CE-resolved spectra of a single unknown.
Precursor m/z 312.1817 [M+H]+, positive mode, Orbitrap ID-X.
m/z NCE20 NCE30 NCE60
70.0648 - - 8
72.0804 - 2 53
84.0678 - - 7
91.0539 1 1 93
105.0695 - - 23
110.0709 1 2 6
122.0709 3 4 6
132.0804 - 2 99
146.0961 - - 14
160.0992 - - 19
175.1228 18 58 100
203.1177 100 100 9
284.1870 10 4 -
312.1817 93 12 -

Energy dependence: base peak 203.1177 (C12H15N2O+) at low CE -> 175.1228 (C11H15N2+) at high CE.
{"fragments": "203.1177 C12H15N2O+, 175.1228 C11H15N2+, 160.0992 C10H12N2+, 146.0961 C10H12N+, 132.0804 C9H10N+, 105.0695 C8H9+, 91.0539 C7H7+, 72.0804 C4H10N+", "formula": "C17H21N5O", "smiles": "O=C1CN(Cc2nnc3n2CCC3)CCN1Cc1ccccc1"}
